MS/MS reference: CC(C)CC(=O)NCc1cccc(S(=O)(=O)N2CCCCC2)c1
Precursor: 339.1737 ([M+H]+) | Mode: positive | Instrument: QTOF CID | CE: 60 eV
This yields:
84.081  100 <C5H10N+> / 91.055  74 <C7H7+> / 106.066  17 <C7H8N+> / 77.039  16 <C6H5+> / 79.054  12 <C6H7+> / 116.050  10 <C8H6N+> / 65.039  7 <C5H5+> / 134.061  6 <C8H8NO+> / 107.050  5 / 70.066  4 <C4H8N+> / 90.046  4 <C7H6+> / 89.039  4 <C7H5+>
CCS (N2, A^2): 172.6
